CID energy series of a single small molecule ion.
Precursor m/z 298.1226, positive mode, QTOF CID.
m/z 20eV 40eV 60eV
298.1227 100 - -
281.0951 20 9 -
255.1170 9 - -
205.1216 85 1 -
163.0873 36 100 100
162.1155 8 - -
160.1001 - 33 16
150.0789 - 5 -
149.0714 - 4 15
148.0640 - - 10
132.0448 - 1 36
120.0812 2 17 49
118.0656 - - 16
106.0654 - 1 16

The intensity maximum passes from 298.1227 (C13H20N3O3S+) at low energy to 163.0873 (C9H11N2O+) at high energy.
Which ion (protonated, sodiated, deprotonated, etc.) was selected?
[M+H]+
Exercise: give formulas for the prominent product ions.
281.0951 C13H17N2O3S+, 163.0873 C9H11N2O+, 160.1001 C10H12N2+, 149.0714 C8H9N2O+, 132.0448 C8H6NO+, 120.0812 C8H10N+, 118.0656 C8H8N+, 106.0654 C7H8N+
What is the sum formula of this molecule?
C13H19N3O3S
Suggested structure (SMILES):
C(N)(=O)c1ccc(N2CCN(S(=O)(=O)CC)CC2)cc1
